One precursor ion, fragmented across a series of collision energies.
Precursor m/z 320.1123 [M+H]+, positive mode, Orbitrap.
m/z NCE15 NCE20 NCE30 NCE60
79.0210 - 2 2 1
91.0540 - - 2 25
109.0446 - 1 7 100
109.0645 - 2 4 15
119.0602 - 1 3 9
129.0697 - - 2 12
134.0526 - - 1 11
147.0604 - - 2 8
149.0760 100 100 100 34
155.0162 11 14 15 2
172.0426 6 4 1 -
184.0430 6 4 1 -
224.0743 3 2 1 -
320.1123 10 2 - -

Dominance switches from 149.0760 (C10H10F+) to 109.0446 (C7H6F+) across the collision energy range.
Molecular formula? C17H18FNO2S
What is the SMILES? Cc1ccc(S(=O)(=O)N2CCCC2c2ccc(F)cc2)cc1
Identified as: Ro 67-7476
